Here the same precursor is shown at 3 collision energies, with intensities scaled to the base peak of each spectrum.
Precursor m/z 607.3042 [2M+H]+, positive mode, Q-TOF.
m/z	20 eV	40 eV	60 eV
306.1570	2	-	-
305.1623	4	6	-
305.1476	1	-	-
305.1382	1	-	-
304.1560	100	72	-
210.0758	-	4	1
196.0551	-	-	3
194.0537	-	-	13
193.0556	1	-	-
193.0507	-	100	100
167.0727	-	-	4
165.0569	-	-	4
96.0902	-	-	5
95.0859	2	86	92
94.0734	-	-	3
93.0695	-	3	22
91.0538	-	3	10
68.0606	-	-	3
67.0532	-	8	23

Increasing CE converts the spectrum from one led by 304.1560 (C17H22NO4+) to one led by 193.0507 (C10H9O4+).
Question: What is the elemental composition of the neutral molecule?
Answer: C17H21NO4
Question: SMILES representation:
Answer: COc1cc(C(=O)NC(C2CC2)C2CC2)cc2c1OCCO2
